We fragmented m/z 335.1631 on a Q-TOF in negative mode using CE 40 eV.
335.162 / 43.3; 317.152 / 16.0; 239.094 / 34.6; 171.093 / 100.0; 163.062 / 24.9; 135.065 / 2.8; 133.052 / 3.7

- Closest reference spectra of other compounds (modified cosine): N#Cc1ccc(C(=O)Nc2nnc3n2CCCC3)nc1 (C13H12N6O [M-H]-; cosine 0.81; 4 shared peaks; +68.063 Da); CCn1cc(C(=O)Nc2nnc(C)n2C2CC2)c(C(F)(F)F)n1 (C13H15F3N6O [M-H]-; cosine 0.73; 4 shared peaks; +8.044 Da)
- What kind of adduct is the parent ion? [M-H]-
- Which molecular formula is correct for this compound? C18H20N6O
- Peak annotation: 317.152 C18H17N6-; 239.094 C13H11N4O-; 171.093 C11H11N2-; 163.062 C7H7N4O-; 133.052 C6H5N4-
- Unsaturation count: 12
- State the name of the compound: 3-cyano-N-(5-cyclopropyl-4-methyl-4H-1,2,4-triazol-3-yl)-4-(pyrrolidin-1-yl)benzamide
- Top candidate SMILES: Cn1c(NC(=O)c2ccc(N3CCCC3)c(C#N)c2)nnc1C1CC1
